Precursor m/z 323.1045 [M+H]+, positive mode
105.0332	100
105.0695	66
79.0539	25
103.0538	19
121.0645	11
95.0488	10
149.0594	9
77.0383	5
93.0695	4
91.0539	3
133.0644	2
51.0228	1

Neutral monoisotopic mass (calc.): 322.0987
Molecular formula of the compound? C15H18N2O4S
Give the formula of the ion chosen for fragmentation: C15H19N2O4S+
Interpreted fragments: 121.0645 C8H9O+; 105.0695 C8H9+; 105.0332 C7H5O+; 103.0538 C8H7+; 79.0539 C6H7+
What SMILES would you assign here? CC(C)c1cc(NS(=O)(=O)c2cccc3c2OCCC3)no1
Which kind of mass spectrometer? Orbitrap ID-X
Which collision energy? NCE 60
